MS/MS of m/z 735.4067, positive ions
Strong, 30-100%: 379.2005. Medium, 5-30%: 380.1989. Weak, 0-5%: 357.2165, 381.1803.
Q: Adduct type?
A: [2M+Na]+
Q: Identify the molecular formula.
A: C21H28N2O3
Q: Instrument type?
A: Bruker timsTOF Pro 2
Q: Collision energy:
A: 20 eV
Q: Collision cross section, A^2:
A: 269.9
